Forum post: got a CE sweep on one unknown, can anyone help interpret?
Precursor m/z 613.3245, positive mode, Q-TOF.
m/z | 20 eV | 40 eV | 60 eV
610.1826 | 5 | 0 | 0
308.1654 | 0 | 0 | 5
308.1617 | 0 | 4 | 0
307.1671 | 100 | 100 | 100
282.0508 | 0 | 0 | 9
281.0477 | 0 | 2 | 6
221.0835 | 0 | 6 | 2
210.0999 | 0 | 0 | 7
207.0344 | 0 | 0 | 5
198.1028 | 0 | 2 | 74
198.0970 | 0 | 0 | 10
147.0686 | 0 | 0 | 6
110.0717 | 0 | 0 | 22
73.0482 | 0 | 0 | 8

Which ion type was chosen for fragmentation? [2M+H]+
Dominant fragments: 307.1671 C17H19N6+, 198.1028 C12H12N3+, 110.0717 C5H8N3+
Elemental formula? C17H18N6
Can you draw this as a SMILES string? c1ccccc1-c1nccc(N2CCn3c(CC)nnc3C2)n1
